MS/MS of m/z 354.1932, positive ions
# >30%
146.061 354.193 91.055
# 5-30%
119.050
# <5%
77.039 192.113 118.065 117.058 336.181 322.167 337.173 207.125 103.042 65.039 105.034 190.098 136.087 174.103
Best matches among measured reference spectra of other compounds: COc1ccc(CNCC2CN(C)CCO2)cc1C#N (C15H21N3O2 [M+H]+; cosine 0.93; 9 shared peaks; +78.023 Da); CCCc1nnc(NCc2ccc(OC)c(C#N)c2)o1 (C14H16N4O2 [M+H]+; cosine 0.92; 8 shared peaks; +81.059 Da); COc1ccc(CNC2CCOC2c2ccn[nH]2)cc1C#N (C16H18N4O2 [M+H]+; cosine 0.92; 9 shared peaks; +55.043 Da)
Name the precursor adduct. [M+H]+
What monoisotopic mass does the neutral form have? 353.1852
Possible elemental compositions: C19H23N5O2 (+2.1 ppm), C17H28N3O3P (-2.6 ppm), C14H29FN3O4P (-5.8 ppm); 34 CHNOPSFCl formulas within 10 ppm
Best-fit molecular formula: C19H23N5O2
Anything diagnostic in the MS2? 91.055 = benzyl/tropylium, 77.039 = phenyl
Which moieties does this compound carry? methoxy; secondary amine; nitrile; benzene ring
Connectivity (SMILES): c1(CNCC2CCC(c3nc(C4CC4)n[nH]3)O2)ccc(OC)c(C#N)c1
Name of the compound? 5-[({[(2R,5S)-5-(3-cyclopropyl-1H-1,2,4-triazol-5-yl)oxolan-2-yl]methyl}amino)methyl]-2-methoxybenzonitrile
MS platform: Bruker timsTOF Pro 2
Which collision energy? stepped 20/40/60 eV
CCS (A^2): 184.9
